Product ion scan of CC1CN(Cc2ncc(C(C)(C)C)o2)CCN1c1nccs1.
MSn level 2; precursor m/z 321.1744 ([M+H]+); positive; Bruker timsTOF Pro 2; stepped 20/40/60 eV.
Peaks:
strong (>30%): 321.1749 [C16H25N4OS+] 196.0907 [C9H14N3S+]
medium (5-30%): 96.0812 [C6H10N+] 127.0328 [C5H7N2S+] 141.0484 [C6H9N2S+] 138.0916 [C8H12NO+] 94.0655 [C6H8N+] 101.0175 [C3H5N2S+] 139.0328 [C6H7N2S+]
weak (<5%): 167.0641 [C8H11N2S+] 81.0577 [C5H7N+] 100.0220 181.0670 153.0484 [C7H9N2S+] 125.0175 [C5H5N2S+] 79.0548 [C6H7+] 80.0499 [C5H6N+]
CCS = 182.2
